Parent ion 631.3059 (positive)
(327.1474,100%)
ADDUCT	[2M+Na]+
FORMULA	C20H20N2O
INSTRUMENT	Bruker timsTOF Pro 2
COLLISION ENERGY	40 eV
CCS	239.6
